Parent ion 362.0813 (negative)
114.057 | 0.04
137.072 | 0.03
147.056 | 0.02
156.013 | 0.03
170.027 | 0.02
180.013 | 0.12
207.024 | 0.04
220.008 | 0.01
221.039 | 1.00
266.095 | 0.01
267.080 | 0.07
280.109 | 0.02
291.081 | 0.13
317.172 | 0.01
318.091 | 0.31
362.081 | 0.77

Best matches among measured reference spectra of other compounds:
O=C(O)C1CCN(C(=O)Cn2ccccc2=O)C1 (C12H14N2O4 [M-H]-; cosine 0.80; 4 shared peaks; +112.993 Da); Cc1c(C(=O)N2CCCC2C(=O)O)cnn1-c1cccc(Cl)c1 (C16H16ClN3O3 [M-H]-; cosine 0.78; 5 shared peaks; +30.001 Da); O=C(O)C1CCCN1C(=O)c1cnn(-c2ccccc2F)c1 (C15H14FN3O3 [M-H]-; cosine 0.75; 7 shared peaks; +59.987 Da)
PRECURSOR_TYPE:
[M-H]-
Chemical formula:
C16H17N3O5S
Identify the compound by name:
(2R)-1-[1-(2-methanesulfonylphenyl)-1H-pyrazole-4-carbonyl]pyrrolidine-2-carboxylic acid
Identify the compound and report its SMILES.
CS(=O)(=O)c1ccccc1-n1cc(C(=O)N2CCCC2C(=O)O)cn1
MS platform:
Bruker timsTOF Pro 2
CE:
20 eV
Collision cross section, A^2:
187.8
